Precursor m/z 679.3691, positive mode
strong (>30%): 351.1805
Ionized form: [2M+Na]+. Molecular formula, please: C18H24N4O2. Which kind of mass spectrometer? Bruker timsTOF Pro 2. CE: 20/40/60 eV combined. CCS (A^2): 265.6.
